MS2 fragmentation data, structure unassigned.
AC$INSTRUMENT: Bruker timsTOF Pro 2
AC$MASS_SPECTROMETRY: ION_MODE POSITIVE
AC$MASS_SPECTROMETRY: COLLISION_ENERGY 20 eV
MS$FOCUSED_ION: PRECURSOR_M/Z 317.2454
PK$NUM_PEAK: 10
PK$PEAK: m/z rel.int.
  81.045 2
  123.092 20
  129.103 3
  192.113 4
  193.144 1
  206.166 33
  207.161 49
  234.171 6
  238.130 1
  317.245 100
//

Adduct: [M+H]+
Formula: C17H28N6
Smiles: CC(C)c1nc(C2CCCCN2Cc2nccn2C(C)C)n[nH]1
Name: 2-[5-(propan-2-yl)-1H-1,2,4-triazol-3-yl]-1-{[1-(propan-2-yl)-1H-imidazol-2-yl]methyl}piperidine
